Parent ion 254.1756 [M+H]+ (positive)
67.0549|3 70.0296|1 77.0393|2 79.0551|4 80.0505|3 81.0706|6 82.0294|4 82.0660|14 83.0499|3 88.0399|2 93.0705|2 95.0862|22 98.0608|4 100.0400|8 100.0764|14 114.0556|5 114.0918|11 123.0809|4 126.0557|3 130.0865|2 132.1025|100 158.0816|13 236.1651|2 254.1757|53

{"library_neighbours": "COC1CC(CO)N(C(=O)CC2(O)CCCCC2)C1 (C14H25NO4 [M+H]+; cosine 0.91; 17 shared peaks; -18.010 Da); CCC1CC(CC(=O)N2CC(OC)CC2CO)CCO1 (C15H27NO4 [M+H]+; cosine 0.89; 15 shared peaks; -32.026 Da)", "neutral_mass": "253.1678", "formula": "C14H23NO3", "fragments": "132.1025 C6H14NO2+; 100.0764 C5H10NO+; 95.0862 C7H11+", "groups": "amide; alcohol; methoxy; pyrrolidine", "smiles": "C1C=C(CC(=O)N2CC(OC)CC2CO)CCC1", "instrument": "Bruker timsTOF Pro 2", "collision_energy": "20/40/60 eV combined", "ccs": "160.1"}
